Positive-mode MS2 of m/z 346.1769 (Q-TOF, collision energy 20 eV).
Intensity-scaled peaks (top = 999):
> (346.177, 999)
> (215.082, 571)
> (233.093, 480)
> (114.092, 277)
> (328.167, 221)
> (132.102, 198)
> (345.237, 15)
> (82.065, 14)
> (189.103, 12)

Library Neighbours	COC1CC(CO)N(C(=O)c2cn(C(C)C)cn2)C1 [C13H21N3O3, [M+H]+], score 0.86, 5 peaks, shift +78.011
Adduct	[M+H]+
Neutral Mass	345.1689
Formula	C18H23N3O4
Fragments	328.167 C18H22N3O3+; 215.082 C12H11N2O2+; 132.102 C6H14NO2+; 114.092 C6H12NO+
Groups	amide; alcohol; methoxy; benzene ring; pyrrolidine; imidazole
Smiles	COc1cccc(-c2nc(C(=O)N3CC(OC)CC3CO)c(C)[nH]2)c1
